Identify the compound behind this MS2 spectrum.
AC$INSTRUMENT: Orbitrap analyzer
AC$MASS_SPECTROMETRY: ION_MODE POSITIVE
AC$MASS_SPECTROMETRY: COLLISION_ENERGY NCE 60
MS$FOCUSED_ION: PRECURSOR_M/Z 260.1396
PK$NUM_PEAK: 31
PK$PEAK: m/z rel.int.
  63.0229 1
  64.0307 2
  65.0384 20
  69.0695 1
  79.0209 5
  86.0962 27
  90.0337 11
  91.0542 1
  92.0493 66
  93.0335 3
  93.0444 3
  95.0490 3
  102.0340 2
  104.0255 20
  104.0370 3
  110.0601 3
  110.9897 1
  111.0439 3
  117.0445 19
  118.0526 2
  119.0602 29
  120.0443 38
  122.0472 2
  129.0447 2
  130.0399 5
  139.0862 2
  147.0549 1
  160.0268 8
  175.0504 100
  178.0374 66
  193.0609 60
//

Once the [M+H]+ adduct is accounted for, M = 260.1396 - 1.0073 = 259.1323 Da.
7 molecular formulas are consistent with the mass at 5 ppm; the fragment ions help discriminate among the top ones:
C6H19ClFN7O -0.2 ppm, 27%
C14H17N3O2 +1.0 ppm, 74%
C7H17N9S -1.7 ppm, 33%
C11H18FN3O3 -3.5 ppm, 31%
C9H18ClN7 +4.3 ppm, 24%
No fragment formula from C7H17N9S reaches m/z 93.0335, yet C14H17N3O2 explains it as C6H5O+.
Formula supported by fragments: C14H17N3O2, +1.0 ppm, RDBE 8.
Sub-formulas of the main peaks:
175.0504 C9H7N2O2+, loss of piperidine (C5H11N)
160.0268 C8H4N2O2+, loss of C6H14N
130.0399 C7H4N3+, loss of C7H14O2
119.0602 C7H7N2+, loss of C7H11NO2
117.0445 C7H5N2+, loss of C7H13NO2
93.0335 C6H5O+, loss of C8H13N3O
92.0493 C6H6N+, loss of C8H12N2O2
86.0962 C5H12N+, loss of C9H6N2O2
65.0384 C5H5+, loss of C9H13N3O2
Matched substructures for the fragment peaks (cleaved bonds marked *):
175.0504 *C(=O)c1n[nH]c2c(OC)cccc12
160.0268 *Oc1cccc2c(C(*)=O)n[nH]c12
119.0602 *c1n[nH]c2c(*)cccc12
117.0445 *c1n[nH]c2c(*)cccc12
Compound: COc1cccc2c(C(=O)N3CCCCC3)n[nH]c12; Formula: C14H17N3O2
